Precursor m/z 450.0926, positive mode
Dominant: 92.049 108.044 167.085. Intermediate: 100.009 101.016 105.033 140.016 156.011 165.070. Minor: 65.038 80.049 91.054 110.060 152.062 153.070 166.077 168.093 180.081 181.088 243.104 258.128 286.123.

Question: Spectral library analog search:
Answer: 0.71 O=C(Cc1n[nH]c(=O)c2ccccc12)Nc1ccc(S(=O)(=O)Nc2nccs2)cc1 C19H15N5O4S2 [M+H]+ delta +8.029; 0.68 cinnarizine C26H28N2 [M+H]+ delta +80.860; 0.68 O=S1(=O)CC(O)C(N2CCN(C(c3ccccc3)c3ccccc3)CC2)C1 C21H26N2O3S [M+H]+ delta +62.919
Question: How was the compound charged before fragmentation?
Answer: [M+H]+
Question: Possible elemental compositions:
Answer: C16H21F5NO4PS (+0.9 ppm), C12H25Cl2F4N5S2 (-2.5 ppm), C23H19N3O3S2 (-3.3 ppm), C11H18ClF2N7O8 (-4.5 ppm); 155 CHNOPSFCl formulas within 5 ppm
Question: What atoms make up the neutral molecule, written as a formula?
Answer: C23H19N3O3S2
Question: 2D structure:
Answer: O=C(Nc1ccc(S(=O)(=O)Nc2nccs2)cc1)C(c1ccccc1)c1ccccc1
Question: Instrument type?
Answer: Orbitrap ID-X
Question: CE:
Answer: NCE 60%
